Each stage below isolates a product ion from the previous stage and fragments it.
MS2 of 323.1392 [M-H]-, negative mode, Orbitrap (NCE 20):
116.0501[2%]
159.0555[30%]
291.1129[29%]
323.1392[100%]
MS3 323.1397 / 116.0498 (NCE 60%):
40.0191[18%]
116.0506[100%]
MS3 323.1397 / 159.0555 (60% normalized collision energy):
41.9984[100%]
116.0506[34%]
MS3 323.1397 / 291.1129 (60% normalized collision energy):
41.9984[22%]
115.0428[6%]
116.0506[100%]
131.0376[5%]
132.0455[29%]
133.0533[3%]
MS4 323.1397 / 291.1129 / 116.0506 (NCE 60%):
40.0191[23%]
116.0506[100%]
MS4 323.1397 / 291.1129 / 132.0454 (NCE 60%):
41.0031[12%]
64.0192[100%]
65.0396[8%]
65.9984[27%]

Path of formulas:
C19H19N2O3-, minus C11H13NO3 gives C8H6N-
C19H19N2O3-, minus C10H12O2 gives C9H7N2O-
C19H19N2O3-, minus CH4O gives C18H15N2O2-, minus C10H9NO2 gives C8H6N-
Question: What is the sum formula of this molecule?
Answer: C19H20N2O3
Question: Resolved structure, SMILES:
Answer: COc1cccc(C(CNC(=O)c2cc3ccccc3[nH]2)OC)c1
